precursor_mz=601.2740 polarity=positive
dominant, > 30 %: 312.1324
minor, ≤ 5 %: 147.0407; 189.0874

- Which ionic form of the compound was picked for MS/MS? [2M+Na]+
- Mass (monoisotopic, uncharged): 289.1426
- From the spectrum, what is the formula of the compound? C15H19N3O3
- Which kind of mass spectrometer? Bruker timsTOF Pro 2
- Which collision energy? stepped 20/40/60 eV
- Collision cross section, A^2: 242.9
